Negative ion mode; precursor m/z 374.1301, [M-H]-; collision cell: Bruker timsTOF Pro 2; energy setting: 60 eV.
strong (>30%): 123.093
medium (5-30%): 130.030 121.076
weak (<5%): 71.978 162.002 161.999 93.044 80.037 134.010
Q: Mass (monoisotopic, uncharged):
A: 375.1365
Q: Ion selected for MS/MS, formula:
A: C17H20N5O3S-
Q: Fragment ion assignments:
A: 130.030 C8H4NO-
Q: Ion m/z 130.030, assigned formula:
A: C8H4NO-
Q: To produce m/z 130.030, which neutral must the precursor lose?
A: C9H16N4O2S
Q: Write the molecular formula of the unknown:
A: C17H21N5O3S
Q: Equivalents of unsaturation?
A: 10
Q: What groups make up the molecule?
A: ester, amide, methoxy, thioether, benzene ring
Q: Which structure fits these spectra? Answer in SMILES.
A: COC(=O)c1cccc(NC(=O)CSc2nnnn2C2CCCCC2)c1
